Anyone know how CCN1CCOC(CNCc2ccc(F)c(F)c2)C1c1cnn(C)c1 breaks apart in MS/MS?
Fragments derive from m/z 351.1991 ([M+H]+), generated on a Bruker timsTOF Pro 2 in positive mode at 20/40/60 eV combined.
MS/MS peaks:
strong (>30%): 125.0721 [C6H9N2O+] 196.1459 [C10H18N3O+]
medium (5-30%): 72.0821 [C4H10N+] 109.0770 127.0365 [C7H5F2+]
weak (<5%): 95.0615 96.0688 [C5H8N2+] 156.0628 [C8H8F2N+] 208.1457 [C11H18N3O+] 351.2003 [C18H25F2N4O+]
CCS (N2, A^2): 178.8
